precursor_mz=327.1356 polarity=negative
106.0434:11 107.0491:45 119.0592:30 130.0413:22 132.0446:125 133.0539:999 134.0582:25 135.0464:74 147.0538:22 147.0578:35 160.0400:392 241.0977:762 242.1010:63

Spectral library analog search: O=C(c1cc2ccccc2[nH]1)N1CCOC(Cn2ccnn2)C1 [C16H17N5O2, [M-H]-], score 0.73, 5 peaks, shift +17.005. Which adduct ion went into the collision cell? [M-H]-. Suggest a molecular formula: C18H20N2O4. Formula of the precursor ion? C18H19N2O4-. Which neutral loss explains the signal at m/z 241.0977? C4H6O2. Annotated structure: COC(=O)C1CN(C(=O)c2cccn2C)CC1c1ccc(O)cc1. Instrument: Bruker timsTOF Pro 2. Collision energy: 40 eV. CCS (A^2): 187.5.
